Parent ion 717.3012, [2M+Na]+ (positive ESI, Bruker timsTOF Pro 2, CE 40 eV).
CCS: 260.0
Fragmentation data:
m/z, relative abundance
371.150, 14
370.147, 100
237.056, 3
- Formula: C19H25NO3S
- Can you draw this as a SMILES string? S(=O)(=O)(Nc1c(C)cc(C)cc1C)c1cc(C(C)C)ccc1OC
